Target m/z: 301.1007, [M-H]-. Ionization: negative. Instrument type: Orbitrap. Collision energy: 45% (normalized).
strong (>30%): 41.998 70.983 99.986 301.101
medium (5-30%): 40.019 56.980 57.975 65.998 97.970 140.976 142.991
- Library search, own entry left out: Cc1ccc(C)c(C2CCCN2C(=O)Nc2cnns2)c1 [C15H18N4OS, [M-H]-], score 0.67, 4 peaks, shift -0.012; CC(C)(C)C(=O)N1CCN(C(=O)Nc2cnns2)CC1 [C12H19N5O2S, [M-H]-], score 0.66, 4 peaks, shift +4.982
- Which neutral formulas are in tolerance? C9H15FN8OS (+2.1 ppm), C16H18N2O2S (-3.1 ppm), C8H17ClF2N6O2 (+3.4 ppm), C16H15F5 (-4.7 ppm), C13H20Cl2N4 (+4.9 ppm); 25 CHNOPSFCl formulas within 5 ppm
- Which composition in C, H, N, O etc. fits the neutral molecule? C16H18N2O2S
- Can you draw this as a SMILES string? Cc1cccc(C2CCCN2C(=O)c2csc(=O)[nH]2)c1C
